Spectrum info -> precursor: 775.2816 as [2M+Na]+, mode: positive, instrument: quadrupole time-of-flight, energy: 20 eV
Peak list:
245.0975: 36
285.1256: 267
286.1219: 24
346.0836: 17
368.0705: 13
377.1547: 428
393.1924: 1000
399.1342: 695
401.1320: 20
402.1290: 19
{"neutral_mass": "376.1457", "precursor_ion": "C38H48N4NaO8S2+", "formula": "C19H24N2O4S", "rdbe": "9", "groups": "sulfone, urea, benzene ring, piperidine, furan", "name": "N-[(3-methyl-1-benzofuran-2-yl)methyl]-2,2-dioxo-2lambda6-thia-7-azaspiro[4.5]decane-7-carboxamide", "smiles": "Cc1c(CNC(=O)N2CCCC3(CCS(=O)(=O)C3)C2)oc2ccccc12"}
